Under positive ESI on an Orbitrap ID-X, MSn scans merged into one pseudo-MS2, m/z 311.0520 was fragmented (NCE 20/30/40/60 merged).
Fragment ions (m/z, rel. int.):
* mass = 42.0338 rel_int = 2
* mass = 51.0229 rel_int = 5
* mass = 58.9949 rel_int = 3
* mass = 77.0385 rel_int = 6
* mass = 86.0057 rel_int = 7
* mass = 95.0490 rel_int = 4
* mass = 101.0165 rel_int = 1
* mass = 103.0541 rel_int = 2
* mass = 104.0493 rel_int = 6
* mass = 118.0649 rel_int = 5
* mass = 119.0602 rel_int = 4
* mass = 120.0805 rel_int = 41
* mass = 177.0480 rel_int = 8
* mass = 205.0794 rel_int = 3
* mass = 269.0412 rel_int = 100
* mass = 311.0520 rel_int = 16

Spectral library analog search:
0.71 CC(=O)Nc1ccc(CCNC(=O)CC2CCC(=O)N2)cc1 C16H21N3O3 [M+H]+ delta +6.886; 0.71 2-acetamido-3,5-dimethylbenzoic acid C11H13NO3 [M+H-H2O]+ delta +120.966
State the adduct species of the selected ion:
[M+H]+
Molecular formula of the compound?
C13H14N2O3S2
Which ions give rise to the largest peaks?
269.0412 C11H13N2O2S2+; 177.0480 C9H9N2S+; 120.0805 C8H10N+
What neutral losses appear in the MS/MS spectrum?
C2H2O (ketene) to 269.0412
Diagnostic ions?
77.0385 = phenyl
Propose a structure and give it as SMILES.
c1cccc(N2C(=NC(C)=O)SC3CS(=O)(=O)CC32)c1
